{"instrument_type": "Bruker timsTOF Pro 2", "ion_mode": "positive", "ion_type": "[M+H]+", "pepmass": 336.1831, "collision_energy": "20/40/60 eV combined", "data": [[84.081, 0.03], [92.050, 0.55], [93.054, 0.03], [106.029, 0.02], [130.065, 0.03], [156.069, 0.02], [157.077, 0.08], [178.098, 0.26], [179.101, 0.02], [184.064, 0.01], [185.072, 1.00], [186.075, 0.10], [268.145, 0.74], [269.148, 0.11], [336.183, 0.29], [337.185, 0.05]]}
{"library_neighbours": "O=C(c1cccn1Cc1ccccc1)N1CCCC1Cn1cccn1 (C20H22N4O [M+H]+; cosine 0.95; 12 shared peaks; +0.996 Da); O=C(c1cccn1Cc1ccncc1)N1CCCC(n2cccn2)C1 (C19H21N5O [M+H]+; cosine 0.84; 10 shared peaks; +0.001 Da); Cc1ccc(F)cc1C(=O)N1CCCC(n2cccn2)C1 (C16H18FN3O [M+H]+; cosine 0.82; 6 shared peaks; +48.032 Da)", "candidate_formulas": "C13H23F2N5O3 (-3.2 ppm), C19H21N5O (+3.6 ppm), C15H27ClFN3O2 (-5.2 ppm), C17H31Cl2NO (-7.3 ppm), C18H25NO5 (+7.6 ppm); 25 CHNOPSFCl formulas within 10 ppm", "formula": "C19H21N5O", "fragments": "268.145 C16H18N3O+; 185.072 C11H9N2O+; 178.098 C9H12N3O+; 157.077 C10H9N2+; 92.050 C6H6N+", "smiles": "C1(Cn2cccn2)CCCN1C(=O)c1cccn1Cc1cccnc1"}
